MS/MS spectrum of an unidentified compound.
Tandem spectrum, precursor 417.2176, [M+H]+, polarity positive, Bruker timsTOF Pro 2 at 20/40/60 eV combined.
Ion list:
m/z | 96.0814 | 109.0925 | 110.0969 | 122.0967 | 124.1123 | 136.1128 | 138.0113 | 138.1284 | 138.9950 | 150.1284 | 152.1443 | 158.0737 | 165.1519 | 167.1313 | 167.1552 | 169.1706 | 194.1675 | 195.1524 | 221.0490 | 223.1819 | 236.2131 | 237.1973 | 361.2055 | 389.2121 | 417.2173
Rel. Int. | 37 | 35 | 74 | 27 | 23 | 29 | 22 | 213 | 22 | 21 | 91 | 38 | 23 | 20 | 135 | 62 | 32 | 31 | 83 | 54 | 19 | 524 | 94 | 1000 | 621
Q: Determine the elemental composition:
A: C21H29ClN6O
Q: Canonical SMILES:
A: CCC(C(=O)N1CCCC2(CCN(C)CC2)C1)n1nnc(-c2ccc(Cl)cc2)n1
